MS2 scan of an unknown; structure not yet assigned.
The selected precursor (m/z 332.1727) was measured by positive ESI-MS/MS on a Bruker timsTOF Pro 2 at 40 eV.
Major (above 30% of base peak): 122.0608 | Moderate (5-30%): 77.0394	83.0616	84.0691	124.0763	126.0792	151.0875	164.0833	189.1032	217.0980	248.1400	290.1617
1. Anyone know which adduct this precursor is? [M+H]+
2. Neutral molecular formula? C16H21N5O3
3. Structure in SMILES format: C(c1cccc(OC)n1)N1CCC(NC(C)=O)(c2nc(C)no2)C1
